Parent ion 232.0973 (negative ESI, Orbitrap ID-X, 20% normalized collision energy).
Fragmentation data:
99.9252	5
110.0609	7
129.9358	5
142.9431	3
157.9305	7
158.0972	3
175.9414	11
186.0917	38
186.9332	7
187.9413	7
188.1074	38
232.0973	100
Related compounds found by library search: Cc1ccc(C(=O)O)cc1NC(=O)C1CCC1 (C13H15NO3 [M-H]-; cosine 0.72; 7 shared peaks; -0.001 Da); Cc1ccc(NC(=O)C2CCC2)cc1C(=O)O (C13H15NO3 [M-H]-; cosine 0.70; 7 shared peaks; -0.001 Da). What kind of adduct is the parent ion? [M-H]-. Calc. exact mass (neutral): 233.1052. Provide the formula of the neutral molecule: C13H15NO3. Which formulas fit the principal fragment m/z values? 188.1074 C12H14NO-, 186.0917 C12H12NO-, 110.0609 C6H8NO-. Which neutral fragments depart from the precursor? CO2 (carbon dioxide) to 188.1074, CH2O2 (formic acid (or H2O + CO)) to 186.0917. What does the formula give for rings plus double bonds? 7. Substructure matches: carboxylic acid; amide; benzene ring; piperidine. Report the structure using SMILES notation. O=C(O)C1CCCCN1C(=O)c1ccccc1.
